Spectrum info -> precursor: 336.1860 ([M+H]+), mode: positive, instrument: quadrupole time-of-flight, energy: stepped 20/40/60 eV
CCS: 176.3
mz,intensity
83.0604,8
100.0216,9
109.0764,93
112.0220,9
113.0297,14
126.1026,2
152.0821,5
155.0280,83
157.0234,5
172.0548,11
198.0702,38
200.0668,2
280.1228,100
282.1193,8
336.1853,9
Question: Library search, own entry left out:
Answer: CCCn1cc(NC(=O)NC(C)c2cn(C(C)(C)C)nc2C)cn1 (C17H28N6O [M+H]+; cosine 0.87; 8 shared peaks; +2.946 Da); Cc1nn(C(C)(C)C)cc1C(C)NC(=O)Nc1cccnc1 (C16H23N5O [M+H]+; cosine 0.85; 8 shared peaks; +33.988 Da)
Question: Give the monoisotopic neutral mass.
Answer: 335.1780
Question: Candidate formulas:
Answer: C13H26FN5O2S (-1.2 ppm), C16H25N5OS (+2.2 ppm), C14H30N3O2PS (-2.7 ppm), C15H29NO5S (+6.2 ppm), C17H26N3O2P (+7.3 ppm); 27 CHNOPSFCl formulas within 10 ppm
Question: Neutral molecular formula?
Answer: C16H25N5OS
Question: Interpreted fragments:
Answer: 280.1228 C12H18N5OS+; 198.0702 C8H12N3OS+; 155.0280 C6H7N2OS+; 113.0297 C5H7NS+; 109.0764 C6H9N2+
Question: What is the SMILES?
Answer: Cc1nn(C(C)(C)C)cc1C(C)NC(=O)NCc1scnc1C
